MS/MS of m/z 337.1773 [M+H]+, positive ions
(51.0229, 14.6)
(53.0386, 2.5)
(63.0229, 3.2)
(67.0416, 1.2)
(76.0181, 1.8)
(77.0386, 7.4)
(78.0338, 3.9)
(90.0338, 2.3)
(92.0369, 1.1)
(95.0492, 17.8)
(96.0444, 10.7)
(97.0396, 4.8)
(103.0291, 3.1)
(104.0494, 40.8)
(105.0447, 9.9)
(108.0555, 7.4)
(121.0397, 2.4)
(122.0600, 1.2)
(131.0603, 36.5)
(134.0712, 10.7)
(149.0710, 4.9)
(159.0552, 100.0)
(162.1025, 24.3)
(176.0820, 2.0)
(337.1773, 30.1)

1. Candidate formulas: C10H22ClFN10 (-0.4 ppm), C18H20N6O (+0.5 ppm), C16H29ClO5 (-1.0 ppm), C23H22F2 (+3.2 ppm); 21 CHNOPSFCl formulas within 5 ppm
2. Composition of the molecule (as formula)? C18H20N6O
3. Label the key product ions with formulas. 162.1025 C9H12N3+; 159.0552 C9H7N2O+; 134.0712 C7H8N3+; 131.0603 C8H7N2+; 105.0447 C6H5N2+; 96.0444 C5H6NO+; 95.0492 C6H7O+; 51.0229 C4H3+
4. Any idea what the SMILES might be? Cc1cnc2cc(C(=O)NC3CCCN(c4ncccn4)C3)ccn12
5. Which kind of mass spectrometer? Orbitrap ID-X, MSn scans merged into one pseudo-MS2
6. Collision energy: NCE 20/40/45/60 merged
